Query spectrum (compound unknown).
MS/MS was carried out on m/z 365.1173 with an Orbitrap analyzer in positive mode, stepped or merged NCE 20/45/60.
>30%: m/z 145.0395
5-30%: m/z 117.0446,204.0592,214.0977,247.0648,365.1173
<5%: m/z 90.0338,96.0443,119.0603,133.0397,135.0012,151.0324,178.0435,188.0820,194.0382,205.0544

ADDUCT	[M+H]+
FORMULA	C18H16N6OS
GROUPS	amide, pyridine, piperazine, thiophene, imidazole, pyrimidine
NAME	1-{imidazo[1,2-a]pyridine-3-carbonyl}-4-{thieno[3,2-d]pyrimidin-4-yl}piperazine
SMILES	O=C(c1cnc2ccccn12)N1CCN(c2ncnc3ccsc23)CC1
